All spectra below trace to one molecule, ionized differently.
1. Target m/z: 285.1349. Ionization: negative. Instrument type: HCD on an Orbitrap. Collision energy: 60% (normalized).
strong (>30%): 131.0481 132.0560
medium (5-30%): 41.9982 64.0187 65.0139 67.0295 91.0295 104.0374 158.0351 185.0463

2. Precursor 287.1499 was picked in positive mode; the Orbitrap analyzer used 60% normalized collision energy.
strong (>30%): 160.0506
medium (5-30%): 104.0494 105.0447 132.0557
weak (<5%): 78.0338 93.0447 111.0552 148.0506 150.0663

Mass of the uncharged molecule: 286.1422 from 285.1349 as [M-H]-; 286.1426 from 287.1499 as [M+H]+.
Chemical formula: C15H18N4O2
Product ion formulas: from the [M-H]- precursor, 185.0463 C9H5N4O-; 158.0351 C8H4N3O-; 132.0560 C7H6N3-; 131.0481 C7H5N3-; 64.0187 C4H2N-
Structure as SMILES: CC1(C)OCC2CC21NC(=O)c1cnn2ccc(N)cc12
